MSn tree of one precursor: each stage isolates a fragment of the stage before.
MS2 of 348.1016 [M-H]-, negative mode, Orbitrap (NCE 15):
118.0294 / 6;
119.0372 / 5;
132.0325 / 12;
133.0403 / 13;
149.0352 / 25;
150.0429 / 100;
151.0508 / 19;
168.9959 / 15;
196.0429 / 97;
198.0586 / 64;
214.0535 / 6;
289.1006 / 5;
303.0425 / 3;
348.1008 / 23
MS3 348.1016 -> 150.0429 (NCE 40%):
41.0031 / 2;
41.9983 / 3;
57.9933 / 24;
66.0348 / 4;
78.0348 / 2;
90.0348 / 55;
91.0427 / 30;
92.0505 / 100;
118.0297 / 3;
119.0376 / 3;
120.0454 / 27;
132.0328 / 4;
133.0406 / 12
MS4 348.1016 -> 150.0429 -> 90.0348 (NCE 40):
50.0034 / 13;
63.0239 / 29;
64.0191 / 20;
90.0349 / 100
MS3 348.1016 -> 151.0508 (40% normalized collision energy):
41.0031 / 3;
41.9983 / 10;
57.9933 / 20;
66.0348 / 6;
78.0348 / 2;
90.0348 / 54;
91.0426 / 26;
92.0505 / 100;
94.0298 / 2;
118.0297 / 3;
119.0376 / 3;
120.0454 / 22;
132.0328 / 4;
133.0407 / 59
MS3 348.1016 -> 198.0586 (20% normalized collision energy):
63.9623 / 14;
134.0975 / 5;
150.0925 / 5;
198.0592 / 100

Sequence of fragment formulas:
C16H18N3O4S- -(C9H12NO2S)-> C7H6N2O2- -(CH2NO2)-> C6H4N-
C16H18N3O4S- -(C9H11NO2S)-> C7H7N2O2-
C16H18N3O4S- -(C7H6N2O2)-> C9H12NO2S-
1. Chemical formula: C16H19N3O4S
2. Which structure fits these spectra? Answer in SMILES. CN(C)Cc1ccc(S(=O)(=O)n2ccc(C=CC(=O)NO)c2)cc1
3. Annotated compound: Resminostat
